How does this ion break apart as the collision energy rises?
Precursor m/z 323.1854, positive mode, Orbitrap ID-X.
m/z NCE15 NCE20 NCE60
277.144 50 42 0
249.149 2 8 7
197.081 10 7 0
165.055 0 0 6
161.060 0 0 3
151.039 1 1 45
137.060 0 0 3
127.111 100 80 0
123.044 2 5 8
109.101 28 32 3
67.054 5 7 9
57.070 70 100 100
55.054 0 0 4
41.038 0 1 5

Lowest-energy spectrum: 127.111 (C8H15O+) on top. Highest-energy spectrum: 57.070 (C4H9+) on top.
ADDUCT	[M+H]+
FRAGMENTS	277.144 C16H21O4+, 197.081 C10H13O4+, 151.039 C8H7O3+, 127.111 C8H15O+, 109.101 C8H13+, 57.070 C4H9+
FORMULA	C18H26O5
SMILES	c1c(O)cc(CC(=O)OCC)c(C(=O)CCCCCCC)c1O
NAME	Cytosporone b
